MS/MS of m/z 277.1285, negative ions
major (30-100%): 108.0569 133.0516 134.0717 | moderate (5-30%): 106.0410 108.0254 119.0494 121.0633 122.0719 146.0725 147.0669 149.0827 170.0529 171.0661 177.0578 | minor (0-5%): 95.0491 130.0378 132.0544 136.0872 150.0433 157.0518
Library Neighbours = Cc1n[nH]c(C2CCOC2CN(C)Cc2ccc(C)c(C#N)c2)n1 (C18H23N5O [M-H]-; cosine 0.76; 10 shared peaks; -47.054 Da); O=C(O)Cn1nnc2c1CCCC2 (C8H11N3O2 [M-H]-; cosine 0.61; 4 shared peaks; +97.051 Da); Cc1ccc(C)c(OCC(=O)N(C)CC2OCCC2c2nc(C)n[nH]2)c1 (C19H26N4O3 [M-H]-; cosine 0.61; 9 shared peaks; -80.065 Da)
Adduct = [M-H]-
Formula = C11H17F3N4O
Smiles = Cc1n[nH]c(C2CCOC2CN(C)CC(F)(F)F)n1
Instrument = Bruker timsTOF Pro 2
Collision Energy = 60 eV
Ccs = 159.5
